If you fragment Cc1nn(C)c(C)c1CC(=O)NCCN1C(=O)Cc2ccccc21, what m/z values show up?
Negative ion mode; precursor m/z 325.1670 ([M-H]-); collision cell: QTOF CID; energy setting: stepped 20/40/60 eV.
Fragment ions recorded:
116.0512 8 C8H6N-
131.0383 11
132.0458 35 C8H6NO-
144.0465 12 C9H6NO-
158.0625 5 C10H8NO-
175.0881 100 C10H11N2O-
325.1678 80 C18H21N4O2-
CCS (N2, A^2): 179.6
